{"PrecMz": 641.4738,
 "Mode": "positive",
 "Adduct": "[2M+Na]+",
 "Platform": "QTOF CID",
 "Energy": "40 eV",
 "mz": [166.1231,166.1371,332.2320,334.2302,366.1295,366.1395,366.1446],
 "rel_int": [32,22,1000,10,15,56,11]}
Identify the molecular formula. C17H31N3O2. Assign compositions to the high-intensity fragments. 332.2320 C17H31N3NaO2+; 166.1231 C10H16NO+. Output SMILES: C=CCN1CCC(NC(=O)N(C)CC2CCCCC2O)CC1. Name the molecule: 3-[(2-hydroxycyclohexyl)methyl]-3-methyl-1-[1-(prop-2-en-1-yl)piperidin-4-yl]urea.
